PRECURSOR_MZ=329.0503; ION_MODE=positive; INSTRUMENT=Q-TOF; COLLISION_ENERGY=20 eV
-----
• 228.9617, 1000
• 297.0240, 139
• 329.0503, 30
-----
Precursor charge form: [M+H]+
Molecule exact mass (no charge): 328.0423
Proposed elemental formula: C13H17BrN2O3
Q: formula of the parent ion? C13H18BrN2O3+
Exercise: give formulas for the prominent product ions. 297.0240 C12H14BrN2O2+, 228.9617 C7H6BrN2O2+
Name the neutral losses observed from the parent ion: CH4O (methanol) to 297.0240
Proposed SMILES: COc1cc(NC(=O)C(C)(OC)C2CC2)ncc1Br
